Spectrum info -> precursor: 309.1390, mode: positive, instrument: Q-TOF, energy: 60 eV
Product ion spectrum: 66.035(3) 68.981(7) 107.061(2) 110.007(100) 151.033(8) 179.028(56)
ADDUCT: [M+H]+
FORMULA: C14H20N4O2S
SMILES: Cc1nn(C)c2sc(C(=O)N3CCN(CCO)CC3)cc12
